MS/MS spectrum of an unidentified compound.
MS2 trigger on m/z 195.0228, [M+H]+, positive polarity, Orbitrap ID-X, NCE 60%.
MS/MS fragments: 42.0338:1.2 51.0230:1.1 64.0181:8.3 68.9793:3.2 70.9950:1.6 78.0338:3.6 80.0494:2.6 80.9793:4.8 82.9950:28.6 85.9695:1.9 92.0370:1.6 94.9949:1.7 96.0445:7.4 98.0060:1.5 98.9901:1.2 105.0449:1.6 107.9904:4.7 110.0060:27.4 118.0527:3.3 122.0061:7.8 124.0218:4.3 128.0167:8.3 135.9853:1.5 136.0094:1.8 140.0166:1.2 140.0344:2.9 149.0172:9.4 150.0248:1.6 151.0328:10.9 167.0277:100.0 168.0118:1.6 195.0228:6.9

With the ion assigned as [M+H]+, the free molecule has mass 195.0228 - 1.0073 = 194.0155.
There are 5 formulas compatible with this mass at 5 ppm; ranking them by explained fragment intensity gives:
C8H6N2O2S +2.7 ppm, 99%
C5H7FN2O3S -3.2 ppm, 41%
C6F2N6 +1.4 ppm, 1%
Annotation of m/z 150.0248 as C7H6N2S+ requires C8H6N2O2S; C5H7FN2O3S cannot supply it.
The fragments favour C8H6N2O2S (+2.7 ppm; RDBE 7).
Fragments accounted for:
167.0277 C7H7N2OS+, loss of carbon monoxide (CO)
151.0328 C7H7N2S+, loss of carbon dioxide (CO2)
149.0172 C7H5N2S+, loss of formic acid (or H2O + CO) (CH2O2)
Product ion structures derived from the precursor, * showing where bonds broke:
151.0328 *c1cnc2snc(C)c2c1
149.0172 *c1cnc2snc(C)c2c1
Confirmed: Cc1nsc2ncc(C(=O)O)cc12 (C8H6N2O2S).
Isomers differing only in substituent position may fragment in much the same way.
